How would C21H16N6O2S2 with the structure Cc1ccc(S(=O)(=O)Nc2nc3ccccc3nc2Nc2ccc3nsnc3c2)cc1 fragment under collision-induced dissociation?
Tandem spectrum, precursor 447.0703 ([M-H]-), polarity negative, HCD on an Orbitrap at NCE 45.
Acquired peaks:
**Minor [≤ 5 %]** 265.0419
**Moderate [5–30 %]** 150.0127,155.0168,264.0338,356.0961,447.0692
**Major [> 30 %]** 291.0449
